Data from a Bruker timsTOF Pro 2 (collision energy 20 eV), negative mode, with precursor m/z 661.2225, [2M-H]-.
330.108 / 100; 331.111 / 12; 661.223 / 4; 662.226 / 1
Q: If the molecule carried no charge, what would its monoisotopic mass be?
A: 331.1144
Q: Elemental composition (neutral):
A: C14H16F3N3O3
